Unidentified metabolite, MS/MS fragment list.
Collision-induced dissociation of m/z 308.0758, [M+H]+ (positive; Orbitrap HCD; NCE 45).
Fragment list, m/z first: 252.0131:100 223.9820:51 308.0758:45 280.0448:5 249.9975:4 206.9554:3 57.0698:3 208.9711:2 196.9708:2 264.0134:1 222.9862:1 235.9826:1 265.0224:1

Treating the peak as [M+H]+ leaves a neutral of 308.0758 - 1.0073 = 307.0685 Da.
The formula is C14H18BrN3 (+0.4 ppm, RDBE 7).
Consistent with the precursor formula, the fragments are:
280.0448 C12H15BrN3+, loss of ethylene (C2H4)
252.0131 C10H11BrN3+, loss of butene (C4H8)
249.9975 C10H9BrN3+, loss of C4H10
223.9820 C8H7BrN3+, loss of C6H12
Possible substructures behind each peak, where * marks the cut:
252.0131 *N(CC)c1ncnc2ccc(Br)cc12
249.9975 *N(CC)c1ncnc2ccc(Br)cc12
223.9820 *N(*)c1ncnc2ccc(Br)cc12
Assigned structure CCCCN(CC)c1ncnc2ccc(Br)cc12; molecular formula C14H18BrN3.
Isomeric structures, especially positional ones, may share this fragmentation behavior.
